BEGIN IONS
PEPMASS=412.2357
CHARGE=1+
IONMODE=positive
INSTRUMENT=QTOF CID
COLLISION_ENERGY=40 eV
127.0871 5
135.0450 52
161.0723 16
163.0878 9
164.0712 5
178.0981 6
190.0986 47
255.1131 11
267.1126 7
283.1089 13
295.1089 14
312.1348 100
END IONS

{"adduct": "[M+H]+", "formula": "C22H29N5O3", "smiles": "C(=O)(c1cnn2c1CC(CNCc1cccc3c1OCO3)CC2)N1CCN(C)CC1"}
